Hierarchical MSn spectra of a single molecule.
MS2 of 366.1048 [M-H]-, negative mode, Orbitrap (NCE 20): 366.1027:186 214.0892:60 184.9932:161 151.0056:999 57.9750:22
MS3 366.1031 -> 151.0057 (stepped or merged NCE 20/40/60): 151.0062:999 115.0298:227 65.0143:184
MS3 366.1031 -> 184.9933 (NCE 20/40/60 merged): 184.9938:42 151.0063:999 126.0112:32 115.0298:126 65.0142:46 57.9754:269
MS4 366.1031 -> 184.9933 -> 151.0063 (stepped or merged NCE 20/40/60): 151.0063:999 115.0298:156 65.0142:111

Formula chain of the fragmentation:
C17H21ClN3O2S- -(C10H17NO2S)-> C7H4ClN2-
C17H21ClN3O2S- -(C10H15NO2)-> C7H6ClN2S- -(H2S)-> C7H4ClN2-
formula	C17H22ClN3O2S
smiles	CCCCCCNC(=O)CC1SC(Nc2ccc(Cl)cc2)=NC1=O
